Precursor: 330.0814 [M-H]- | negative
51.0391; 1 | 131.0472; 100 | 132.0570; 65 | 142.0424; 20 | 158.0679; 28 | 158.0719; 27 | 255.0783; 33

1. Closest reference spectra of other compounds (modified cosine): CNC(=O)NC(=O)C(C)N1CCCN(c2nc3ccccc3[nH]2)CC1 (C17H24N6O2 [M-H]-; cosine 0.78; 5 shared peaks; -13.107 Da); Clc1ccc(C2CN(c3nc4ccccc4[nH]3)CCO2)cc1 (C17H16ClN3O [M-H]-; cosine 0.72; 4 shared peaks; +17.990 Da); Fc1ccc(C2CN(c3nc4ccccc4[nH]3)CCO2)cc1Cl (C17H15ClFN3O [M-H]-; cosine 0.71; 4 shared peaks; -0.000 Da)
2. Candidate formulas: C17H15ClFN3O (-0.3 ppm), C8H19FN5O4PS (+2.2 ppm), C11H17ClF3N3O3 (-7.2 ppm), C10H14FN7O3S (+7.2 ppm); 69 CHNOPSFCl formulas within 10 ppm
3. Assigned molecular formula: C17H15ClFN3O
4. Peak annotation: 158.0719 C9H8N3-; 132.0570 C7H6N3-; 131.0472 C7H5N3-
5. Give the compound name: 2-[2-(2-chloro-4-fluorophenyl)morpholin-4-yl]-1H-1,3-benzodiazole
6. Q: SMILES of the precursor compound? Fc1ccc(C2CN(c3nc4ccccc4[nH]3)CCO2)c(Cl)c1
7. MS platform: Bruker timsTOF Pro 2
8. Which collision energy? 60 eV
9. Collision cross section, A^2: 198.3
